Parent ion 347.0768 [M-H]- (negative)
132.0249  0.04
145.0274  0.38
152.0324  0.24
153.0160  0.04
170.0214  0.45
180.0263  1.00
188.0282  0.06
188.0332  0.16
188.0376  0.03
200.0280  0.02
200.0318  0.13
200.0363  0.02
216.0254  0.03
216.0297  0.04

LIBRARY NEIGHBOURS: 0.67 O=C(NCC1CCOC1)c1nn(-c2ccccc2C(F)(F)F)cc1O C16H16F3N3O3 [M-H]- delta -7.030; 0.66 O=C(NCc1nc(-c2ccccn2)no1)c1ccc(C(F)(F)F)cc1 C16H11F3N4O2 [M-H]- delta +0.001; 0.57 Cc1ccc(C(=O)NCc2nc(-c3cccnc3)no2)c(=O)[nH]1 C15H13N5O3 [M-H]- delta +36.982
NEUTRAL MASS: 348.0834
CANDIDATE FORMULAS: C17H15F2N2O2P (+0.4 ppm), C16H11F3N4O2 (+1.9 ppm), C16H14F2N4OS (-4.5 ppm), C13H20N2O5S2 (+7.8 ppm), C22H9FN4 (+8.5 ppm); 112 CHNOPSFCl formulas within 10 ppm
FORMULA: C16H11F3N4O2
GROUPS: amide, benzene ring, pyridine, trifluoromethyl
SMILES: O=C(NCc1nc(-c2ccccn2)no1)c1cccc(C(F)(F)F)c1
NAME: N-{[3-(pyridin-2-yl)-1,2,4-oxadiazol-5-yl]methyl}-3-(trifluoromethyl)benzamide
INSTRUMENT: Bruker timsTOF Pro 2
COLLISION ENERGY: 40 eV
CCS: 183.2
